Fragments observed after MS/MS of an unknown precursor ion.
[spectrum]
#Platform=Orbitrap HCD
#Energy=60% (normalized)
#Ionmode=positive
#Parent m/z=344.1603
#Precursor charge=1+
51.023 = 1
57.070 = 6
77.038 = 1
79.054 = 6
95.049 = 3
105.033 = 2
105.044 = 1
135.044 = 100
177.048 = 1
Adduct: [M+H]+
Neutral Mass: 343.1532
Formula: C18H21N3O4
Rdbe: 10
Groups: lactam; benzene ring
Smiles: CC(C)(C)c1noc(C2CC(=O)N(Cc3ccc4c(c3)OCO4)C2)n1
